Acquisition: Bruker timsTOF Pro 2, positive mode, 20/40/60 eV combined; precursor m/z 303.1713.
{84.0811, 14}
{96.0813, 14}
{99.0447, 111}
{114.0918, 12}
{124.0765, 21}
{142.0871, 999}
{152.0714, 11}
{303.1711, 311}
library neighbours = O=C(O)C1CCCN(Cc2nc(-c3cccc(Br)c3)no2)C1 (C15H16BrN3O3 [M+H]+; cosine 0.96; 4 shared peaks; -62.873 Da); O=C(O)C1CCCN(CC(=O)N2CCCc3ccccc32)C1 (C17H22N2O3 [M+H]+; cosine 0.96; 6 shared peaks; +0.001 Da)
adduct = [M+H]+
formula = C17H22N2O3
smiles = CC1Cc2ccccc2N1C(=O)CN1CCCC(C(=O)O)C1
